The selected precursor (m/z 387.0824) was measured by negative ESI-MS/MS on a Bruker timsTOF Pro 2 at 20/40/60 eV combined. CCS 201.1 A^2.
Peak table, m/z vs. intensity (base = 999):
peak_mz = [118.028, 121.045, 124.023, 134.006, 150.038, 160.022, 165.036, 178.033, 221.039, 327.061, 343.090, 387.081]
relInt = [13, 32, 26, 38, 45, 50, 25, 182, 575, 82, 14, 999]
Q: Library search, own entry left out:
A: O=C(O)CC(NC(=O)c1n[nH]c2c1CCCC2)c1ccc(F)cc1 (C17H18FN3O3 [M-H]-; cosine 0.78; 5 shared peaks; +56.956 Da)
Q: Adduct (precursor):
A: [M-H]-
Q: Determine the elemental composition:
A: C19H17FN2O4S
Q: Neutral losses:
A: C2H4O2 (acetic acid) to 327.061
Q: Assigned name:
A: 3-(4-fluorophenyl)-3-[(2-methyl-3-oxo-3,4-dihydro-2H-1,4-benzothiazin-6-yl)formamido]propanoic acid
Q: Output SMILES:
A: CC1Sc2ccc(C(=O)NC(CC(=O)O)c3ccc(F)cc3)cc2NC1=O
